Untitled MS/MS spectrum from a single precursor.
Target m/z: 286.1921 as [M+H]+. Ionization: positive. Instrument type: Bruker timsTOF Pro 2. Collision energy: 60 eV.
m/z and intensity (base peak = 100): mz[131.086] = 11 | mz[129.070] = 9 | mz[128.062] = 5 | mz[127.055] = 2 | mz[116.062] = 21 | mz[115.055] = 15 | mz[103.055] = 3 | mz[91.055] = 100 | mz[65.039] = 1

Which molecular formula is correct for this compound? C17H23N3O
Canonical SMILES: c1cccc(C=C(C)CN2CCC3C(C2)NC(=O)N3C)c1
